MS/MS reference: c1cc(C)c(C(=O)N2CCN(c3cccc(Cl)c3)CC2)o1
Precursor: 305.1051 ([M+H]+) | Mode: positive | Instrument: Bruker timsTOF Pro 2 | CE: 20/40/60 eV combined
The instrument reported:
81.035   24; 109.029   1000; 152.072   57; 178.087   25; 195.069   30; 223.064   21; 262.064   100; 305.105   270
CCS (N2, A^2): 174.7
